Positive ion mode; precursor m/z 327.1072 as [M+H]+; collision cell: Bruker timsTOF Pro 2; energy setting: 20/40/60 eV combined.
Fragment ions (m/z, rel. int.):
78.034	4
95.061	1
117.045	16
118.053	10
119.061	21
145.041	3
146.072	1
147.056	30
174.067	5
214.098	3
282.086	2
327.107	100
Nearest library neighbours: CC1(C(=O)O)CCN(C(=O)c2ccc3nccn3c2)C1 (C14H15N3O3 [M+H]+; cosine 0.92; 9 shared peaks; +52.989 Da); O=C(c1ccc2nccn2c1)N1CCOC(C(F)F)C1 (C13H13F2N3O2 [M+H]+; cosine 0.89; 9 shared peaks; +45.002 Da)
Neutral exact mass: 326.0991
Best-fit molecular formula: C14H13F3N4O2
Product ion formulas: 147.056 C8H7N2O+; 119.061 C7H7N2+; 117.045 C7H5N2+
RDBE: 9
SMILES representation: NC(=O)C1CN(C(=O)c2ccc3nccn3c2)CC1C(F)(F)F
